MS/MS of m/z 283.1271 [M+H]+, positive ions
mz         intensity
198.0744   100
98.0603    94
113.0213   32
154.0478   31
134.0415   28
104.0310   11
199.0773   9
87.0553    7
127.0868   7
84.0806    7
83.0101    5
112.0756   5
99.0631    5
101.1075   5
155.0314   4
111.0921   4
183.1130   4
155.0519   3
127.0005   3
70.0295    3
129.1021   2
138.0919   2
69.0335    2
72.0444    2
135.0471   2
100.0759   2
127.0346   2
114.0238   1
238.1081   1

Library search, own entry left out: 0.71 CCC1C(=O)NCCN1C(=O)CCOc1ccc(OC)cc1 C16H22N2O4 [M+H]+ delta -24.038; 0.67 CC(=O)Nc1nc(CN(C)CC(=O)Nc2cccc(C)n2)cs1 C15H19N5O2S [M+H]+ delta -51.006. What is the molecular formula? C11H17F3N2O3. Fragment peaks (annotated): 198.0744 C7H11F3NO2+; 154.0478 C5H7F3NO+; 134.0415 C5H6F2NO+; 113.0213 C3H4F3O+; 98.0603 C5H8NO+. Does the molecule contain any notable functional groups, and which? amide, lactam, piperazine, trifluoromethyl. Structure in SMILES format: N1(C(=O)CCOCC(F)(F)F)CCNC(=O)C1CC. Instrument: Bruker timsTOF Pro 2. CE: 40 eV. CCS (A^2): 159.7.
